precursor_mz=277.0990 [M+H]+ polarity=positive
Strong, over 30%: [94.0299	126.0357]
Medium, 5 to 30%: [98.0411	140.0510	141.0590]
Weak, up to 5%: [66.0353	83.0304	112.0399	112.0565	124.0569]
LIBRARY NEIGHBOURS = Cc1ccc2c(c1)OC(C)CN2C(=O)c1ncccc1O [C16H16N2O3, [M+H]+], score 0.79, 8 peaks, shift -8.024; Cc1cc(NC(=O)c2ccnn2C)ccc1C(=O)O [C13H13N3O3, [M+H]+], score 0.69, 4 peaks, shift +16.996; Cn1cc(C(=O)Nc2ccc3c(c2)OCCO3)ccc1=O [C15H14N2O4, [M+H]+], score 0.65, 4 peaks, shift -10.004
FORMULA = C14H13FN2O3
FRAGMENTS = 141.0590 C7H8FNO+, 140.0510 C7H7FNO+
SMILES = c1(O)cccnc1C(=O)N(C)c1ccc(OC)c(F)c1
INSTRUMENT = Bruker timsTOF Pro 2
COLLISION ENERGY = 60 eV
CCS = 156.6
